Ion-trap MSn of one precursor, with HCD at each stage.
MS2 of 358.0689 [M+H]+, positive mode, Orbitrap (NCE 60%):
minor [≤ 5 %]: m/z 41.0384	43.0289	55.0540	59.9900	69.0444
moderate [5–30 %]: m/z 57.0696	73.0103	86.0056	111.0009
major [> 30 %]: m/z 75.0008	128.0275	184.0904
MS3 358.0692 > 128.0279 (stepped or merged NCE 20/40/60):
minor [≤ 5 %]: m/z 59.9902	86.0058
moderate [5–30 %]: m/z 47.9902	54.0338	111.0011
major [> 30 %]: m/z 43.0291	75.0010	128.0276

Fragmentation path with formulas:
C13H21BrN5S+ -(C9H15BrN2)-> C4H6N3S+
Question: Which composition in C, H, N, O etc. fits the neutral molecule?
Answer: C13H20BrN5S
Question: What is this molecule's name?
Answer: 5-[2-(4-bromo-3,5-dimethyl-1H-pyrazol-1-yl)ethyl]-N-butyl-1,3,4-thiadiazol-2-amine
Question: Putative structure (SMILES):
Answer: CCCCNc1nnc(CCn2nc(C)c(Br)c2C)s1
